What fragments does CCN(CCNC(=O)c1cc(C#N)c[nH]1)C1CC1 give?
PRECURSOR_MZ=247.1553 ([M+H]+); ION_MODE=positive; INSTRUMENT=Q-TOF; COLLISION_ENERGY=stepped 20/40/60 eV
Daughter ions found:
mass=64.019, height=3
mass=86.097, height=14
mass=91.029, height=19
mass=119.024, height=51
mass=162.067, height=100
mass=247.156, height=13
